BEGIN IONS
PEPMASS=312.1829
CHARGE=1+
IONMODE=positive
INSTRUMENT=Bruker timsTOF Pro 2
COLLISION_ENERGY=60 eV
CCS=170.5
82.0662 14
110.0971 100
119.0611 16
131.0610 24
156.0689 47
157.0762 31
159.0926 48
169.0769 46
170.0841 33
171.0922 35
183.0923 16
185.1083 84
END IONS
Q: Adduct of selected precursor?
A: [M+H]+
Q: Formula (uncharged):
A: C17H21N5O
Q: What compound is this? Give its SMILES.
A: Cc1noc(C(C)N2CCC(c3nc4ccccc4[nH]3)CC2)n1
